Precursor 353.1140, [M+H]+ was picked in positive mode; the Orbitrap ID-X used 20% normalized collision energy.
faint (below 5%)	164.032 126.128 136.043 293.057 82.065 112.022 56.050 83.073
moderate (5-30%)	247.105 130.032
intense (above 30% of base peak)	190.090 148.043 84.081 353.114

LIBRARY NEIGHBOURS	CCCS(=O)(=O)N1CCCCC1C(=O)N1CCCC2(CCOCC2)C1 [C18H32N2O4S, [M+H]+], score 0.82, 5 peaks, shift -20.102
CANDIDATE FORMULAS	C11H24Cl2F2N4S (+0.1 ppm), C14H19F3N2O3S (-0.4 ppm), C12H21F4O5P (+1.3 ppm), C14H17ClF4N4 (-3.0 ppm); 49 CHNOPSFCl formulas within 5 ppm
FORMULA	C14H19F3N2O3S
FRAGMENTS	247.105 C11H14F3N2O+, 190.090 C8H16NO2S+, 164.032 C6H5F3NO+, 148.043 C5H10NO2S+, 130.032 C5H8NOS+, 84.081 C5H10N+
SMILES	n1c(OCC2CCN(S(=O)(=O)C(C)C)C2)cccc1C(F)(F)F
